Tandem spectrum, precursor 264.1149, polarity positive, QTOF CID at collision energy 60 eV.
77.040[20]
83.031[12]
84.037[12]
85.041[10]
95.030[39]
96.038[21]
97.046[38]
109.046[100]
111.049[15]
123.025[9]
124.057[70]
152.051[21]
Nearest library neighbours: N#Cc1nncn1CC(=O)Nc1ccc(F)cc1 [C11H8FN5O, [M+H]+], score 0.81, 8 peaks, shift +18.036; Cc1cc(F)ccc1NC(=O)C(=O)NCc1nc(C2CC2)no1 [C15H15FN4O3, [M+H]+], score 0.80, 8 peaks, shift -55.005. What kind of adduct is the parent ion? [M+H]+. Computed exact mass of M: 263.1070. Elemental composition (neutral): C13H14FN3O2. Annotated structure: CCn1cc(OCC(=O)Nc2cccc(F)c2)cn1.
